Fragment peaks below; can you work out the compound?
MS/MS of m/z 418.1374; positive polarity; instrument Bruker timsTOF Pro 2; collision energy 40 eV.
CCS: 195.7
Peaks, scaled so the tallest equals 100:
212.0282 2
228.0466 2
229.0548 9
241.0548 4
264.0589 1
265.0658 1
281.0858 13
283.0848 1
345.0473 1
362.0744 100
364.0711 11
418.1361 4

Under [M+H]+, neutral M equals 418.1374 - 1.0073 = 417.1301 Da.
Elemental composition C19H23N5O2S2 (+1.9 ppm, RDBE 11), picked from 177 formulas within 10 ppm.
Top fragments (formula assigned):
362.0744 C15H16N5O2S2+, loss of butene (C4H8)
281.0858 C15H13N4S+, loss of C4H11NO2S
241.0548 C12H9N4S+, loss of C7H15NO2S
229.0548 C11H9N4S+, loss of C8H15NO2S
The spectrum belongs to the C19H23N5O2S2 compound CC(C)(C)NS(=O)(=O)C1(CNc2nc(-c3ccccn3)nc3sccc23)CC1.
